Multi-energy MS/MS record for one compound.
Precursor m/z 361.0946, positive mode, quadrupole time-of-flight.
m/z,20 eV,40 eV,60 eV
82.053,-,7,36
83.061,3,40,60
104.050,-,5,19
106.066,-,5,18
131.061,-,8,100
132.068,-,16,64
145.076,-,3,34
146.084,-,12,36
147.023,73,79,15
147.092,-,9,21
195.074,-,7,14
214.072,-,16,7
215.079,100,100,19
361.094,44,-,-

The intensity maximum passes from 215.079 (C10H10F3N2+) at low energy to 131.061 (C8H7N2+) at high energy.
adduct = [M+H]+
fragments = 215.079 C10H10F3N2+; 147.092 C9H11N2+; 146.084 C9H10N2+; 145.076 C9H9N2+; 132.068 C8H8N2+; 131.061 C8H7N2+; 106.066 C7H8N+; 104.050 C7H6N+
formula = C14H15F3N4O2S
smiles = Cn1cc(S(=O)(=O)N2CCN(CC(F)(F)F)c3ccccc32)cn1
